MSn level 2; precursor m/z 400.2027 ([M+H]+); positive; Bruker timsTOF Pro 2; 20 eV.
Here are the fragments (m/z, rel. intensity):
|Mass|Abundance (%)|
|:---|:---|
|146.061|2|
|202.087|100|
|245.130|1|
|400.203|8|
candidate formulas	C15H34N3O5PS (-0.6 ppm), C25H25N3O2 (+1.9 ppm), C16H31ClFN3O5 (+4.5 ppm); 78 CHNOPSFCl formulas within 10 ppm
formula	C25H25N3O2
fragments	202.087 C12H12NO2+
smiles	O=C(c1ccc2c(c1)CCN2C(=O)CC)N1CCn2cccc2C1c1ccccc1
